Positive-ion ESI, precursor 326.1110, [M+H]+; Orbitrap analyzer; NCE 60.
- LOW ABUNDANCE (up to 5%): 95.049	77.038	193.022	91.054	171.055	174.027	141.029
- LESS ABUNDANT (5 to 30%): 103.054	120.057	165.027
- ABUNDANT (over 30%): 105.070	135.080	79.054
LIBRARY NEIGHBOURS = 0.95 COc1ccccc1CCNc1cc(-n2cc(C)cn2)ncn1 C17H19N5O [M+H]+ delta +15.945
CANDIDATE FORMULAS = C15H14F3N3O2 (-0.3 ppm), C12H21ClFN3O2S (+3.1 ppm), C11H16N7O3P (-4.6 ppm); 30 CHNOPSFCl formulas within 5 ppm
FORMULA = C15H14F3N3O2
FRAGMENTS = 135.080 C9H11O+, 105.070 C8H9+, 103.054 C8H7+, 95.049 C6H7O+, 79.054 C6H7+, 77.038 C6H5+
DIAGNOSTIC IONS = 91.054 = benzyl/tropylium, 77.038 = phenyl
RDBE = 9
SMILES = COc1cccc(CCNC(=O)c2nccc(C(F)(F)F)n2)c1
NAME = N-[2-(3-methoxyphenyl)ethyl]-4-(trifluoromethyl)pyrimidine-2-carboxamide
